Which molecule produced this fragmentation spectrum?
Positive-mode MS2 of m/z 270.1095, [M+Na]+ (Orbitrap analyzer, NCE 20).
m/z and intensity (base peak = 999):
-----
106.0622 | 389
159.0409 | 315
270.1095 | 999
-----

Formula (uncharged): C14H17NO3. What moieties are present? carboxylic acid, amide, benzene ring, piperidine. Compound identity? 1-(2-METHYLBENZOYL)PIPERIDINE-2-CARBOXYLIC ACID. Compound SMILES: c1ccc(C)c(C(=O)N2CCCCC2C(=O)O)c1.
